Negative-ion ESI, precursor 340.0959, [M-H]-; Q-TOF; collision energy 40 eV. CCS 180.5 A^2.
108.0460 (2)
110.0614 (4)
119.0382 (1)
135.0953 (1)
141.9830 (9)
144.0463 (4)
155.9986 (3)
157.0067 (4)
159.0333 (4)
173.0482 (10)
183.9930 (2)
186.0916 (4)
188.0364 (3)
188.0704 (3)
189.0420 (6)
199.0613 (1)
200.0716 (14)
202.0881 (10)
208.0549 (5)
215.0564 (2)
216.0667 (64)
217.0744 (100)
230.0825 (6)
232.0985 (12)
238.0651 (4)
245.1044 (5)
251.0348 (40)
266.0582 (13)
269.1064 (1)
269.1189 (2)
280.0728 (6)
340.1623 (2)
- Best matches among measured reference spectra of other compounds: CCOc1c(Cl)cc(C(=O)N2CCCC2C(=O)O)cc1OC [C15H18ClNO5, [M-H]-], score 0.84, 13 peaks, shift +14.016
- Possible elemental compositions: C16H20ClNO5 (+0.5 ppm), C18H11N7O (+2.0 ppm), C17H15F4NO2 (-2.1 ppm), C10H20F5N3S2 (+3.8 ppm), C16H21Cl2N3O (-8.8 ppm); 77 CHNOPSFCl formulas within 10 ppm
- Formula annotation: C16H20ClNO5
- Write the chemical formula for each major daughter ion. 266.0582 C13H13ClNO3-, 232.0985 C13H14NO3-, 217.0744 C12H11NO3-, 216.0667 C12H10NO3-, 200.0716 C12H10NO2-
- The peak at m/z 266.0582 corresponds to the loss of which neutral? C3H6O2
- Translate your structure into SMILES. CCOc1c(Cl)cc(C(=O)N2CCCCC2C(=O)O)cc1OC
